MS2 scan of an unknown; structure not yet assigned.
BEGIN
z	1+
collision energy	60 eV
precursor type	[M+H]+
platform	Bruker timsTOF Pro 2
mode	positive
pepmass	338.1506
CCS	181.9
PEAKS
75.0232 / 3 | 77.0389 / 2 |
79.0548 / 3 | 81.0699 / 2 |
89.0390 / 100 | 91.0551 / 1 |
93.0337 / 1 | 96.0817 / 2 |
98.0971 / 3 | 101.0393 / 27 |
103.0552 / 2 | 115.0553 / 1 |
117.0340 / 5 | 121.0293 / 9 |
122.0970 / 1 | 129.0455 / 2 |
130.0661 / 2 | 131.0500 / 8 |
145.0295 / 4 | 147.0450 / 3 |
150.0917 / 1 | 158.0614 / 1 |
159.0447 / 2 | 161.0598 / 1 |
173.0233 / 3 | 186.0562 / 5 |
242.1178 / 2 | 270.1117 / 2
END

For [M+H]+ the neutral molecule weighs 338.1506 - 1.0073 = 337.1433.
49 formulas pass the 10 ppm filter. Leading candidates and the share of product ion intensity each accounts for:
C12H19N9OS 0.0 ppm, 99%
C16H20FN3O4 -1.4 ppm, 99%
C19H19N3O3 +2.0 ppm, 100%
Final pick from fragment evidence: C19H19N3O3, at +2.0 ppm, RDBE 12.
With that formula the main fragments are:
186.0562 C11H8NO2+, loss of C8H12N2O
145.0295 C9H5O2+, loss of C10H15N3O
131.0500 C9H7O+, loss of C10H13N3O2
117.0340 C8H5O+, loss of C11H15N3O2
101.0393 C8H5+, loss of C11H15N3O3
The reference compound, O=C(c1cc(=O)c2ccccc2o1)N1CCCCC1Cn1cccn1, has the formula C19H19N3O3.
